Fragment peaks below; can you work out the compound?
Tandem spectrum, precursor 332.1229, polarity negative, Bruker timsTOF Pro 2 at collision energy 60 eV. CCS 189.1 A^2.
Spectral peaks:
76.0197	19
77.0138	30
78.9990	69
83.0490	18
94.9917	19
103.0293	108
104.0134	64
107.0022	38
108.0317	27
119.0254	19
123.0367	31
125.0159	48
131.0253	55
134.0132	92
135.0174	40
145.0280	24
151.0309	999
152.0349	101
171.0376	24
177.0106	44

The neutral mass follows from [M-H]- as 332.1229 + 1.0073 = 333.1302 Da.
Entry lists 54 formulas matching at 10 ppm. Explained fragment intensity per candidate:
C14H18F3N3O3 +0.5 ppm, 98%
C15H22F2NO3P -1.1 ppm, 99%
C12H15N9O3 +1.2 ppm, 91%
C14H21F2N3O2S -6.2 ppm, 98%
Rather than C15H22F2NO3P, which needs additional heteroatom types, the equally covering C14H18F3N3O3 is selected (+0.5 ppm, RDBE 6).
Fragment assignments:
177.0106 C8H2FN2O2-, loss of C6H15F2NO
151.0309 C7H4FN2O-, loss of C7H13F2NO2
131.0253 C7H3N2O-, loss of C7H14F3NO2
104.0134 C6H2NO-, loss of C8H15F3N2O2
103.0293 C6H3N2-, loss of C8H14F3NO3
Correct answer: CCC1COCCN1C(=O)Nc1ccnc(OCC(F)(F)F)c1 with formula C14H18F3N3O3
